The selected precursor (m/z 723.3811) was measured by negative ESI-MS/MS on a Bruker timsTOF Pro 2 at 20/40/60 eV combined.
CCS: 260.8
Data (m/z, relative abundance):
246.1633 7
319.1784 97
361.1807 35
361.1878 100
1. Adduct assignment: [2M-H]-
2. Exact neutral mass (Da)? 362.1954
3. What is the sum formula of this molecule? C18H26N4O4
4. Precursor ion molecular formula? C36H51N8O8-
5. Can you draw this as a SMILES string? CC(=O)N(CC(=O)O)C1CCCN(C(=O)c2ccc(N(C)C)nc2)CC1
